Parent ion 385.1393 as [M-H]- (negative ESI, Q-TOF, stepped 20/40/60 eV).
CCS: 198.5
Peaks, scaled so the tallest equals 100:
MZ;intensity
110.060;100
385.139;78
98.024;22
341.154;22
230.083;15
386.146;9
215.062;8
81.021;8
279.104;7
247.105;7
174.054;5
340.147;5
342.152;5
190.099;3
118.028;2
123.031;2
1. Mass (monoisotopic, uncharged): 386.1478
2. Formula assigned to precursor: C20H21N2O6-
3. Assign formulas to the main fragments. 341.154 C19H21N2O4-, 340.147 C19H20N2O4-, 230.083 C13H12NO3-, 110.060 C6H8NO-, 98.024 C4H4NO2-
4. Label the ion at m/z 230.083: C13H12NO3-
5. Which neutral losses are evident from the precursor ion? CO2 (carbon dioxide) to 341.154
6. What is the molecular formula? C20H22N2O6
7. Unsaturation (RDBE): 11
8. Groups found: carboxylic acid, amide, lactam, methoxy, benzene ring, furan
9. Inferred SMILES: COc1ccc(CN2CC(C(=O)NCc3cc(C(=O)O)c(C)o3)CC2=O)cc1
